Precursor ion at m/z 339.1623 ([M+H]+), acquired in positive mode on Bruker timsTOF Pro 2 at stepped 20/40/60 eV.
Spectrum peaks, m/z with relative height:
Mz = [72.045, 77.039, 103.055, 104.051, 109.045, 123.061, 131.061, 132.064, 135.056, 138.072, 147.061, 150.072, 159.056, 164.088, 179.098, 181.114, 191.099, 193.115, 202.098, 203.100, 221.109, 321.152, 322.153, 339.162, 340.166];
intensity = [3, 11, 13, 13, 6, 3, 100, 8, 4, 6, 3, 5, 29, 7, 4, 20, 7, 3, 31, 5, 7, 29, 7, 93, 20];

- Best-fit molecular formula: C19H19FN4O
- Compound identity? 1-[2-(3-fluorophenyl)piperazin-1-yl]-2-(2H-indazol-2-yl)ethan-1-one
- SMILES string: c1c(F)cccc1C1CNCCN1C(=O)Cn1cc2ccccc2n1
